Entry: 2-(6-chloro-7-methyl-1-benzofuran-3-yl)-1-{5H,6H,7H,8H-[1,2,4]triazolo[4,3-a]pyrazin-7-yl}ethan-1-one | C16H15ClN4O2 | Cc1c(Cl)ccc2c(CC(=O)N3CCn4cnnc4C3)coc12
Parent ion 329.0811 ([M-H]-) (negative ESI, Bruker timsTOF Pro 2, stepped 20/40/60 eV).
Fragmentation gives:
strong (>30%): 123.0677 [C5H7N4-] 248.0487 [C13H11ClNO2-] 329.0823 [C16H14ClN4O2-]
medium (5-30%): 81.0334 [C5H5O-] 205.0065 [C11H6ClO2-] 302.0718 [C15H13ClN3O2-]
weak (<5%): 94.0305 149.0159 [C9H6Cl-] 177.0094 [C10H6ClO-]
Ion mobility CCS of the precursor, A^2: 180.8
